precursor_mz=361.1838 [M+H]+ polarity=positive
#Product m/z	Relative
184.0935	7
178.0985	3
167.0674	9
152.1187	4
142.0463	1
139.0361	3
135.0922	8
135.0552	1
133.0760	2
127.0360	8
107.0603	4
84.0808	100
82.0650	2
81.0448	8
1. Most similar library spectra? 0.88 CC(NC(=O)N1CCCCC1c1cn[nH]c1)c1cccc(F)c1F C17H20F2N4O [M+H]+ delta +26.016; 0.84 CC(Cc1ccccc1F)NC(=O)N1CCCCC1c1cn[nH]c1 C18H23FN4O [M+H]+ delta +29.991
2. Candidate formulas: C19H22F2N4O (+1.0 ppm), C12H29ClN4O6 (-2.9 ppm), C12H28N2O10 (+5.9 ppm); 62 CHNOPSFCl formulas within 10 ppm
3. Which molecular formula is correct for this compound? C19H22F2N4O
4. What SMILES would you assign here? O=C(NCC1(c2ccc(F)cc2F)CC1)N1CCCCC1c1cn[nH]c1
5. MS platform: Bruker timsTOF Pro 2
6. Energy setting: 40 eV
7. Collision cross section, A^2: 180.8
